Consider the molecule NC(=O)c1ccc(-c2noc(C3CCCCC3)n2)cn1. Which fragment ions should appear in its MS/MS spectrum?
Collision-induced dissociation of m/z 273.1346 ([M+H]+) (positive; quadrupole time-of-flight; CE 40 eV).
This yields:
83.0861	58	C6H11+
116.0376	3	C7H4N2+
228.1136	100	C13H14N3O+
246.1248	23
